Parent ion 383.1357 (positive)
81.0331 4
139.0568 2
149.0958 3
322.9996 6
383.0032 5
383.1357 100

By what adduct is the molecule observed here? [M+Na]+. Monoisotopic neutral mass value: 360.1467. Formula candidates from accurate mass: C16H21N6O2P (+0.3 ppm), C14H24N4O5S (-0.7 ppm), C12H18F2N8O3 (-1.4 ppm), C9H19F3N8O4 (-4.6 ppm), C18H16N8O (+4.9 ppm); 43 CHNOPSFCl formulas within 5 ppm. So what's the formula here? C14H24N4O5S. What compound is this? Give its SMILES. COc1nn(C)cc1C(=O)NCC1(OC)CCN(S(C)(=O)=O)CC1. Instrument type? Orbitrap ID-X. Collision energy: NCE 20.
